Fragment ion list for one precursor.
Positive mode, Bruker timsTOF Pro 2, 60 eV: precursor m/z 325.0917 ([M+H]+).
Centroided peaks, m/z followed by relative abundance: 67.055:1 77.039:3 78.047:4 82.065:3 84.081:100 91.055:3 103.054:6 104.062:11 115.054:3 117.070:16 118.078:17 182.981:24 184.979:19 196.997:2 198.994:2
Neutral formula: C15H21BrN2O. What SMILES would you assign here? Cc1cc(CCC(=O)N2CCCC(N)C2)ccc1Br.
